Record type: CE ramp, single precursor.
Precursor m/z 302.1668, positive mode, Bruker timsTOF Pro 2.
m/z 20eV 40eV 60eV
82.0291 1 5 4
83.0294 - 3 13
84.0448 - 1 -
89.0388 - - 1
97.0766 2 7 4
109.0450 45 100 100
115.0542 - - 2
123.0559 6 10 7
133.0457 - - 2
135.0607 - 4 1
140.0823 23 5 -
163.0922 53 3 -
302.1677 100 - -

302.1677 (C17H21FN3O+) dominates at low energy and 109.0450 (C7H6F+) at high energy.
{"adduct": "[M+H]+", "fragments": "163.0922 C11H12F+, 140.0823 C6H10N3O+, 109.0450 C7H6F+", "formula": "C17H20FN3O", "smiles": "Cc1c(C(=O)NC(c2ccc(F)cc2)C2CCC2)cnn1C"}
